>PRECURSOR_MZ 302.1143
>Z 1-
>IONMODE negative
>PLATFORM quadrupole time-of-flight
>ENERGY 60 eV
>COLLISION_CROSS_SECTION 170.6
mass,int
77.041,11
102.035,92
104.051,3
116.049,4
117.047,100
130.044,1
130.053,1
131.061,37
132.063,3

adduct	[M-H]-
neutral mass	303.1219
precursor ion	C15H16N3O4-
fragments	131.061 C8H7N2-; 117.047 C7H5N2-; 102.035 C7H4N-
formula	C15H17N3O4
rdbe	9
groups	carboxylic acid, amide, benzene ring, morpholine, pyrazole
smiles	O=C(O)CC1CN(C(=O)Cn2ncc3ccccc32)CCO1
